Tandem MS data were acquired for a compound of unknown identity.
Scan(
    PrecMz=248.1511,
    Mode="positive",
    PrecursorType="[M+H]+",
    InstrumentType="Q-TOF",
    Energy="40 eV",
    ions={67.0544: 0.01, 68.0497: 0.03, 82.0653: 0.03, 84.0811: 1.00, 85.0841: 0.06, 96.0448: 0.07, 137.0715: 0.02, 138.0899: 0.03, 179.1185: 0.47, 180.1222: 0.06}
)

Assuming [M+H]+, subtracting the adduct gives 248.1511 - 1.0073 = 247.1438 Da for the neutral.
At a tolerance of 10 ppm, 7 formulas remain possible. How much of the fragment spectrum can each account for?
C12H17N5O +2.1 ppm, 97%
C9H18FN5O2 -2.5 ppm, 93%
C10H22N3O2P -4.6 ppm, 66%
C12H17N5O explains the most fragment signal, so it is taken as the formula (+2.1 ppm, 7 rings plus double bonds).
Key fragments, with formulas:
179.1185 C10H15N2O+, loss of C2H3N3
96.0448 C5H6NO+, loss of C7H12N4
84.0811 C5H10N+, loss of C7H8N4O
82.0653 C5H8N+, loss of C7H10N4O
68.0497 C4H6N+, loss of C8H12N4O
Interpreted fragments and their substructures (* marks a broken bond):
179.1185 *CC1CCCN1C(=O)CCCC#N
96.0448 *C(=O)CCCC#N
84.0811 *CC1CCCN1*
82.0653 *CC1CCCN1*
Annotation: N#CCCCC(=O)N1CCCC1Cn1ccnn1, C12H17N5O
